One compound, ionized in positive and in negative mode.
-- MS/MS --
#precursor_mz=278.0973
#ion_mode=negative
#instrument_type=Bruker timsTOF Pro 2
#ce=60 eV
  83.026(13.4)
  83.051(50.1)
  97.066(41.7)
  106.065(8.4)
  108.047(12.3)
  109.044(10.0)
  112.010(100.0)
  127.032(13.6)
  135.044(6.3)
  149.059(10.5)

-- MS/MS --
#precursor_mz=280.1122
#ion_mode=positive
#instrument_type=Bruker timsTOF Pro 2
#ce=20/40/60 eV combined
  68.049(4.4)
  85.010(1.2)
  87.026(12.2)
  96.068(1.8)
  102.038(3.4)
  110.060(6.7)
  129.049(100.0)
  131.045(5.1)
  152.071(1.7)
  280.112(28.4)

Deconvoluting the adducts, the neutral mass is 279.1046 from 278.0973 as [M-H]-; 279.1049 from 280.1122 as [M+H]+.
Question: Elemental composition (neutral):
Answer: C13H17N3O2S
Question: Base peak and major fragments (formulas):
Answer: from the [M-H]- precursor, 135.044 C8H7O2-, 127.032 C5H7N2S-, 112.010 C4H4N2S-, 108.047 C6H6NO-, 106.065 C7H8N-
Question: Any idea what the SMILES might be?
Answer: Cc1nc(NC(=O)CCc2c(C)noc2C)sc1C
